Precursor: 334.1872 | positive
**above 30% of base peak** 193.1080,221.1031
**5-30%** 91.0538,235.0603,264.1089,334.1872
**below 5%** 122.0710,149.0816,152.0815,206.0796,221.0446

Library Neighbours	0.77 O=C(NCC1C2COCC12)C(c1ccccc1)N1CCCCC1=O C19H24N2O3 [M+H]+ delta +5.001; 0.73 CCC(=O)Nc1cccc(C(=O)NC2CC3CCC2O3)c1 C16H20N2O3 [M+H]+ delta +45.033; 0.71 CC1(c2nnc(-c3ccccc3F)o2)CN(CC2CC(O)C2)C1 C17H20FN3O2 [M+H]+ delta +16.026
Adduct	[M+H]+
Candidate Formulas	C14H25F2N5S (+0.2 ppm), C16H23N5O3 (-0.5 ppm), C11H26F3N5OS (-3.3 ppm); 13 CHNOPSFCl formulas within 5 ppm
Formula	C16H23N5O3
Fragments	264.1089 C11H14N5O3+
Groups	alcohol, imidazole, pyrimidine
Smiles	Cc1cn2c3c(=O)n(CCC(C)C)c(=O)n(C)c3nc2n1CCO
Instrument	Orbitrap ID-X
Collision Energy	45% (normalized)
